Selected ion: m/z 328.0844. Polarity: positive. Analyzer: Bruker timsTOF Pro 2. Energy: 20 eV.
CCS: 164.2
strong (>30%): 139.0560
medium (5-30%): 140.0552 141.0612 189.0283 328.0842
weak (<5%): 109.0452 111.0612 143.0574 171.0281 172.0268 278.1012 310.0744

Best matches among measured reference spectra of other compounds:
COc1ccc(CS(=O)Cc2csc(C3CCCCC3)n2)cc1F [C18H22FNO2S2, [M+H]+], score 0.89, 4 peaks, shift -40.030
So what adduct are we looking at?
[M+H]+
Possible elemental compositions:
C15H18FNO2S2 (+2.5 ppm), C10H11ClFN9O (+3.7 ppm), C15H19ClNO3P (-6.1 ppm); 70 CHNOPSFCl formulas within 10 ppm
Molecular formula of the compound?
C15H18FNO2S2
Connectivity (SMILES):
c1(OC)ccc(F)cc1CS(=O)Cc1csc(C(C)C)n1
